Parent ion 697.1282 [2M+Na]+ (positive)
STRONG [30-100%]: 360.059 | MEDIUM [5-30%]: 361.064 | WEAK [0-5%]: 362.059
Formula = C14H15ClF3NO3
Instrument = Bruker timsTOF Pro 2
Collision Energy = 20 eV
Ccs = 249.7
